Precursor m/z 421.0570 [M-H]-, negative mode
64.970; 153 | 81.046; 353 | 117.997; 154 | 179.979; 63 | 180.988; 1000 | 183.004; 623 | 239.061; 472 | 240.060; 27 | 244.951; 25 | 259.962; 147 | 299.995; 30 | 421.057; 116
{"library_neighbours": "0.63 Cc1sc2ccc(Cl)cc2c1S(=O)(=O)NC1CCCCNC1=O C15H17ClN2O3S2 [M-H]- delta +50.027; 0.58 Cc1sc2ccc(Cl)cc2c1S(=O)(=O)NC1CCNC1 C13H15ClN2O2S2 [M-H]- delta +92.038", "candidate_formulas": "C18H19ClN4O2S2 (+1.1 ppm), C14H9F3N10OS (+2.2 ppm), C14H21F3O7S2 (-9.0 ppm); 300 CHNOPSFCl formulas within 10 ppm", "formula": "C18H19ClN4O2S2", "precursor_ion": "C18H18ClN4O2S2-", "fragments": "259.962 C9H7ClNO2S2-, 239.061 C9H11N4O2S-, 183.004 C9H8ClS-, 180.988 C9H6ClS-, 64.970 HO2S-", "rdbe": "11", "smiles": "C1(n2c(CNS(=O)(=O)c3c(C)sc4ccc(Cl)cc34)nnc2C2CC2)CC1", "instrument": "Bruker timsTOF Pro 2", "collision_energy": "40 eV", "ccs": "190.5"}
